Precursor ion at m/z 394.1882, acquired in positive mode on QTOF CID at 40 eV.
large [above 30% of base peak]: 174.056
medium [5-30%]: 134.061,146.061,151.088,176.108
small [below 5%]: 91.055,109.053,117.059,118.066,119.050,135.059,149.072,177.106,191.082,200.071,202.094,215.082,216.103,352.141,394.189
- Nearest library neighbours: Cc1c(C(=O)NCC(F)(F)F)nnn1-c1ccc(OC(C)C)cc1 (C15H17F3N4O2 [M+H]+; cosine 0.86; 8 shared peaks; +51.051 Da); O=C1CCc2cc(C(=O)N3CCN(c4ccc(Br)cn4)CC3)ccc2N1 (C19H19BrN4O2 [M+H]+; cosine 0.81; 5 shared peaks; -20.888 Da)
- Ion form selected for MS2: [M+H]+
- Neutral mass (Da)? 393.1801
- Neutral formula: C21H23N5O3
- Assigned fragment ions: 151.088 C8H11N2O+, 146.061 C9H8NO+, 134.061 C8H8NO+, 118.066 C8H8N+
- Moieties: amide; benzene ring; pyridine
- Structure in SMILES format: Cc1cnc2c(c1)N(C(=O)c1nnn(-c3ccc(OC(C)C)cc3)c1C)CCO2
